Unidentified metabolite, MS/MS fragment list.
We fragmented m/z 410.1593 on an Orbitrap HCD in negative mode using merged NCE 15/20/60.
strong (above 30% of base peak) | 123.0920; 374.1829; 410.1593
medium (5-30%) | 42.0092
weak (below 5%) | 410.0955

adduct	[M+Cl]-
precursor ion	C18H25ClN5O4-
fragments	374.1829 C18H24N5O4-
neutral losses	ClH (hydrogen chloride) to 374.1829
formula	C18H25N5O4
groups	amide; methoxy; benzene ring
smiles	COc1cc(C(=O)NCc2nnnn2C2CCCCC2)cc(OC)c1OC
